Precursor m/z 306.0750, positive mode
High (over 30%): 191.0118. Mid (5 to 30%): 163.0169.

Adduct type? [M+H]+. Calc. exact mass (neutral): 305.0675. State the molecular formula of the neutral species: C13H11F4NO3. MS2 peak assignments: 191.0118 C8H3F4O+; 163.0169 C7H3F4+. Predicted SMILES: O=C(O)C1CCCN1C(=O)c1cc(F)cc(C(F)(F)F)c1. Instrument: Bruker timsTOF Pro 2. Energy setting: 40 eV. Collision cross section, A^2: 162.5.
